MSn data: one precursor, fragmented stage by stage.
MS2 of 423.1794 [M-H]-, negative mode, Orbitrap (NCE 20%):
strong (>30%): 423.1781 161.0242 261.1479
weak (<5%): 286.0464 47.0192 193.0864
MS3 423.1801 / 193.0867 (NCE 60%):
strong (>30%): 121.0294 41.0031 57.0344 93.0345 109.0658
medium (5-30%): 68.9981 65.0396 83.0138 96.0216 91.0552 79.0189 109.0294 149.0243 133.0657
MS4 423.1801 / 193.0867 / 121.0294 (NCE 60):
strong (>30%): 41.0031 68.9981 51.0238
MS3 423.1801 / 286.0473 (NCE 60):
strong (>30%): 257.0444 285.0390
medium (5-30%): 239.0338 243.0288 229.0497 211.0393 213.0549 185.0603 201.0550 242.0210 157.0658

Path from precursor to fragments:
C25H27O6-, minus C14H14O3 gives C11H13O3-, minus C4H8O gives C7H5O2-
C25H27O6-, minus C10H17 gives C15H10O6-
FORMULA	C25H28O6
CLASS	Phenylpropanoids and polyketides > Isoflavonoids > Isoflavans
NP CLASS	Shikimates and Phenylpropanoids; Isoflavonoids; Isoflavanones
NAME	Orientanol E
SMILES	CC(C)=CCc1c(O)c(CC=C(C)C)c2c(c1O)C(=O)C(c1ccc(O)cc1O)CO2
